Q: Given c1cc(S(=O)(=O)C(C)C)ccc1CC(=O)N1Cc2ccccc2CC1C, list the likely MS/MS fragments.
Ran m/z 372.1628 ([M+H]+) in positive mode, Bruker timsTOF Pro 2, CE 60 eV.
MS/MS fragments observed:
91.0551 100
107.0497 26
115.0552 10
116.0625 22
129.0705 20
131.0864 100
148.1127 15
265.1462 14
Collision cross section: 198.2
